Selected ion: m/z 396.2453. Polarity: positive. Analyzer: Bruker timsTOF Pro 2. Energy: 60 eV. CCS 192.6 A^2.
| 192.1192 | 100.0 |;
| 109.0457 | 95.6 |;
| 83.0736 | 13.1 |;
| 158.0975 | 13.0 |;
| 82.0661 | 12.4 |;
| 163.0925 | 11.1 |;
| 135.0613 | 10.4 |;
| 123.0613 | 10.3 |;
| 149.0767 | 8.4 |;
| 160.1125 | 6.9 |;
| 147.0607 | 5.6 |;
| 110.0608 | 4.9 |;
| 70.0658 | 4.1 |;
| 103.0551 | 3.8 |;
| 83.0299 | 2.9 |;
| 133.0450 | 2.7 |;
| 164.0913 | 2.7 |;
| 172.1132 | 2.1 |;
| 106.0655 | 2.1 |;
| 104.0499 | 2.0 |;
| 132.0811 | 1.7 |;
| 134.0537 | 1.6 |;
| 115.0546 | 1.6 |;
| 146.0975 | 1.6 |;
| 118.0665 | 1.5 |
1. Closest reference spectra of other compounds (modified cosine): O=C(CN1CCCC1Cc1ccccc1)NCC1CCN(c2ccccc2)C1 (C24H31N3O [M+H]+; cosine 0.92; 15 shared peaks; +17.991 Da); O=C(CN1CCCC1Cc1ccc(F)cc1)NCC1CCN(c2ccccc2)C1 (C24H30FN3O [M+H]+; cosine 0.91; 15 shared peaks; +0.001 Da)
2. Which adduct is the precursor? [M+H]+
3. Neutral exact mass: 395.2373
4. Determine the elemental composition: C24H30FN3O
5. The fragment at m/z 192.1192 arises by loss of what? C12H16N2O
6. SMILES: O=C(CN1CCCC1Cc1cccc(F)c1)NCC1CCN(c2ccccc2)C1
